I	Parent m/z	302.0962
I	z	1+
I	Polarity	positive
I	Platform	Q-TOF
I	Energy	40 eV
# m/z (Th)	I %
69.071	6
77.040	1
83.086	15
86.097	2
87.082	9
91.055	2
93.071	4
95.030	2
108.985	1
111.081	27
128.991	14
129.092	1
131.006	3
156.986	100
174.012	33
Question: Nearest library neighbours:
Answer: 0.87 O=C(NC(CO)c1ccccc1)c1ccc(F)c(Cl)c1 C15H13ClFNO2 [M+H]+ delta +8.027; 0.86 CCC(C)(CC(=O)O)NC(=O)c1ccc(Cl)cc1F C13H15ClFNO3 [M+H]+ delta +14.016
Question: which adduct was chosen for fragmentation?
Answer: [M+H]+
Question: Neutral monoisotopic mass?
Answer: 301.0881
Question: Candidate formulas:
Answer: C10H18F2NO5P (-0.5 ppm), C14H17ClFNO3 (+2.7 ppm), C10H16ClN7S (+4.3 ppm); 45 CHNOPSFCl formulas within 10 ppm
Question: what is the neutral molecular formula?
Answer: C14H17ClFNO3
Question: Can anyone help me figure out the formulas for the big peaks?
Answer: 174.012 C7H6ClFNO+; 156.986 C7H3ClFO+; 131.006 C6H5ClF+; 128.991 C6H3ClF+; 111.081 C7H11O+; 87.082 C5H11O+; 83.086 C6H11+; 69.071 C5H9+
Question: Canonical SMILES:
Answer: CC(C)C(C)(CC(=O)O)NC(=O)c1ccc(Cl)c(F)c1
